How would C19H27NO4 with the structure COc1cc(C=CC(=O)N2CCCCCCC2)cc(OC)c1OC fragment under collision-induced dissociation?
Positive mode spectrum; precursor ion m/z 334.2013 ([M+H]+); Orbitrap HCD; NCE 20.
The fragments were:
114.128[9%] C7H16N+, 221.081[100%] C12H13O4+, 334.202[37%] C19H28NO4+
